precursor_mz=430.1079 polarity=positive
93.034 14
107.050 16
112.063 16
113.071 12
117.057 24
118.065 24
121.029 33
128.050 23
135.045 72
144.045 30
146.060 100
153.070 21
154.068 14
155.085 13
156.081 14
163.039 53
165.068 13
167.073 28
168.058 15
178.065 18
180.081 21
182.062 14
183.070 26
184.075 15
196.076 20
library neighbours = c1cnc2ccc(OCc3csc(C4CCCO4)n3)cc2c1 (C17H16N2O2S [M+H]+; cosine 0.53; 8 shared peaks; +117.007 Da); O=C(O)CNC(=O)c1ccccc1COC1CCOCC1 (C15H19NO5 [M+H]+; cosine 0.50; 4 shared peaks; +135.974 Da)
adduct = [M+H]+
neutral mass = 429.0995
formula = C20H19N3O6S
groups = amide; sulfonamide; benzene ring
smiles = N(C(=O)C1COc2ccccc2O1)c1ccc(S(=O)(=O)Nc2onc(C)c2C)cc1
name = N-{4-[(3,4-dimethyl-1,2-oxazol-5-yl)sulfamoyl]phenyl}-2,3-dihydro-1,4-benzodioxine-2-carboxamide
instrument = Bruker timsTOF Pro 2
collision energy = 60 eV
ccs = 192.8
